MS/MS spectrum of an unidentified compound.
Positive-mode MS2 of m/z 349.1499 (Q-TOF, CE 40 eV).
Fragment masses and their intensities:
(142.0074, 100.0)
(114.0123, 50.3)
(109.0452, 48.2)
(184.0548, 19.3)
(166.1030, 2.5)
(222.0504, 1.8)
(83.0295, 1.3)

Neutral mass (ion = [M+H]+): 349.1499 - 1.0073 = 348.1426 Da.
Within 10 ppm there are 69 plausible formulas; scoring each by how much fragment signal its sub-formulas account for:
C14H22F2N4O2S -1.5 ppm, 100%
C17H21FN4OS +1.8 ppm, 100%
C15H26FN2O2PS -3.0 ppm, 100%
Both C17H21FN4OS and C14H22F2N4O2S annotate the same product ions, yet the formula is C17H21FN4OS (+1.8 ppm, RDBE 9).
The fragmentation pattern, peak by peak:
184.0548 C7H10N3OS+, loss of C10H12FN
142.0074 C4H4N3OS+, loss of C13H18FN
114.0123 C3H4N3S+, loss of C14H18FNO
109.0452 C7H6F+, loss of C10H16N4OS; fluorobenzyl
Cleaved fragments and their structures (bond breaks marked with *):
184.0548 *C(=O)CSc1nncn1C(C)C
142.0074 *C(=O)CSc1nncn1*
114.0123 *CSc1nncn1*
109.0452 *Cc1ccccc1F
It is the C17H21FN4OS compound drawn as CC(C)n1cnnc1SCC(=O)N(Cc1ccccc1F)C1CC1.
